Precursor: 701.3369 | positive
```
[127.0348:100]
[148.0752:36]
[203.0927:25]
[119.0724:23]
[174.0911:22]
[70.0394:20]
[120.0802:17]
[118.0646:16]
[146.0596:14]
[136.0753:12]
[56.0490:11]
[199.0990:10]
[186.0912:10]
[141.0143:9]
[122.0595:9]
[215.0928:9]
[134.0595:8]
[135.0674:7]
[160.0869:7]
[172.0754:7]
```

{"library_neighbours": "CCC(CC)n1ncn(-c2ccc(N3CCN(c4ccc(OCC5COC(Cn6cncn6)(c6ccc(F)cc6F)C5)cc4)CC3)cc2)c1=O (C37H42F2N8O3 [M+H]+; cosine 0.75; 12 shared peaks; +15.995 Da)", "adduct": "[M+H]+", "neutral_mass": "700.3297", "formula": "C37H42F2N8O4", "smiles": "CCC(C(C)O)n1ncn(-c2ccc(N3CCN(c4ccc(OCC5COC(Cn6cncn6)(c6ccc(F)cc6F)C5)cc4)CC3)cc2)c1=O", "name": "Posaconazole", "instrument": "Orbitrap ID-X", "collision_energy": "60% (normalized)"}
